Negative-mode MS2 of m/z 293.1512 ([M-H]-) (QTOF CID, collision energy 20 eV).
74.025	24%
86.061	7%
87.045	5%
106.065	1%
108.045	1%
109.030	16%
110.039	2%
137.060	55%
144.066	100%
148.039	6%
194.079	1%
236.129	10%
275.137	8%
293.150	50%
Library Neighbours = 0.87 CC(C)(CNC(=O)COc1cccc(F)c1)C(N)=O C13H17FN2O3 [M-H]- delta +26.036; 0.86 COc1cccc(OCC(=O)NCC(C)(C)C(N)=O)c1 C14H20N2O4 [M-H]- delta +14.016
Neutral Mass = 294.1580
Formula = C15H22N2O4
Fragments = 275.137 C15H19N2O3-, 236.129 C13H18NO3-, 148.039 C8H6NO2-, 144.066 C6H10NO3-, 137.060 C8H9O2-, 109.030 C6H5O2-, 86.061 C4H8NO-, 74.025 C2H4NO2-
Neutral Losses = H2O (water) to 275.137
Smiles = CCOc1ccccc1OCC(=O)NCC(C)(C)C(N)=O
Name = 3-[2-(2-ethoxyphenoxy)acetamido]-2,2-dimethylpropanamide
